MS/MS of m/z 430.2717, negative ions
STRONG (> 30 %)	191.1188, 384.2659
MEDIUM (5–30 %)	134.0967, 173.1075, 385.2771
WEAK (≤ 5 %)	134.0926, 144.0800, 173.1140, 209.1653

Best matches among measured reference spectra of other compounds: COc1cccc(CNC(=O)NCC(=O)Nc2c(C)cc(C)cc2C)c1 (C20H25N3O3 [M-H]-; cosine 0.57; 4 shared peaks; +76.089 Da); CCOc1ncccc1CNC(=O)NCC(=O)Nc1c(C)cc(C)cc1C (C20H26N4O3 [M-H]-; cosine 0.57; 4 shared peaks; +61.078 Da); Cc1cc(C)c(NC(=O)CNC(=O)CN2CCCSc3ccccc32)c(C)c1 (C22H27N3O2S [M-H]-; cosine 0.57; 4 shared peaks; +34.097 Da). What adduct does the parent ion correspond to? [M+HCOO]-. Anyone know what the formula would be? C23H35N3O2. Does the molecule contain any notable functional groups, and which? amide, tertiary amine, benzene ring, pyrrolidine. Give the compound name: 2-{2-azaspiro[4.6]undecan-2-yl}-N-{[(2,4,6-trimethylphenyl)carbamoyl]methyl}acetamide. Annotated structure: Cc1cc(C)c(NC(=O)CNC(=O)CN2CCC3(CCCCCC3)C2)c(C)c1. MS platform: Bruker timsTOF Pro 2. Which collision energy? 20/40/60 eV combined. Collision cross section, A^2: 207.2.
